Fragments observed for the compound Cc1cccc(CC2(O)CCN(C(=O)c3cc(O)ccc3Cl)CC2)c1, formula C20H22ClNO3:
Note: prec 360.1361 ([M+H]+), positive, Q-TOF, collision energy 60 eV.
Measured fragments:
mz=154.9904 | ab=100.0 | ann=C7H4ClO2+
mz=126.9951 | ab=60.3 | ann=C6H4ClO+
mz=98.9999 | ab=55.4 | ann=C5H4Cl+
mz=72.9848 | ab=10.8
mz=128.0625 | ab=9.7 | ann=C10H8+
mz=141.0699 | ab=4.1 | ann=C11H9+
mz=143.0852 | ab=3.5 | ann=C11H11+
mz=142.0773 | ab=3.2 | ann=C11H10+
mz=156.0939 | ab=3.1 | ann=C12H12+
mz=105.0705 | ab=3.0 | ann=C8H9+
mz=141.0105 | ab=2.1 | ann=C7H6ClO+
